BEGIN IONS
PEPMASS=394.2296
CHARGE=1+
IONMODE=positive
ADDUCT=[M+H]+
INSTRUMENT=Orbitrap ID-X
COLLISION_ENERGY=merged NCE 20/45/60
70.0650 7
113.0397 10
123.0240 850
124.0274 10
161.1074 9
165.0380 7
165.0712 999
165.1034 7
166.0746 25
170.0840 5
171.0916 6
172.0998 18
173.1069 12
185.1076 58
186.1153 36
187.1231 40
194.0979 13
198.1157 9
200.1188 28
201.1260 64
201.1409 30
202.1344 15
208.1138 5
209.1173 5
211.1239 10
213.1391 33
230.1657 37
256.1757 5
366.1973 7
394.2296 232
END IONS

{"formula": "C24H28FN3O", "name": "lumateperone", "smiles": "CN1CCN2c3c(cccc31)C1CN(CCCC(=O)c3ccc(F)cc3)CCC12"}
